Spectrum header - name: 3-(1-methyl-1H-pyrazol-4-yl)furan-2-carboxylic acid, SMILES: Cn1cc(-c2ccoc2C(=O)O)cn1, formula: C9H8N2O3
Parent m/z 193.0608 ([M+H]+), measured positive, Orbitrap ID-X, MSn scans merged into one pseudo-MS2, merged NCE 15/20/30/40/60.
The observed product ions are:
30-100%: [119.0603	175.0501	193.0607]
5-30%: [42.0338	51.0229	65.0384	78.0337	134.0235	147.0551	160.0266]
0-5%: [63.0228	77.0259	92.0493	104.0368	106.0286	118.0524]
